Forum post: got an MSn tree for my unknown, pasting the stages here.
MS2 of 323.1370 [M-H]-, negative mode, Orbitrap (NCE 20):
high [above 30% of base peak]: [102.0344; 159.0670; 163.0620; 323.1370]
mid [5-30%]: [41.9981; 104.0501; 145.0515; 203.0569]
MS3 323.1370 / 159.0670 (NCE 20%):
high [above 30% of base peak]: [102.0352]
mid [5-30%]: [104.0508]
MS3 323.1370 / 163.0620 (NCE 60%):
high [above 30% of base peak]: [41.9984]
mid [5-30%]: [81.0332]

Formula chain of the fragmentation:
C15H15N8O-, minus C7H8N4O gives C8H7N4-
C15H15N8O-, minus C8H8N4 gives C7H7N4O-
1. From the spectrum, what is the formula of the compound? C15H16N8O
2. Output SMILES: O=C(Cn1nnc(-c2ccccc2)n1)NC1CCc2ncnn2C1
